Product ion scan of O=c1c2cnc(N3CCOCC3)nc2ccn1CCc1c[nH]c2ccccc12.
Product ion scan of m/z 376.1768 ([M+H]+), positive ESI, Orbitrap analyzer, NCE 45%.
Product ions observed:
Strong: m/z 144.080 [C10H10N+]; 189.077 [C9H9N4O+]; 233.103 [C11H13N4O2+]
Weak: m/z 376.178 [C21H22N5O2+]
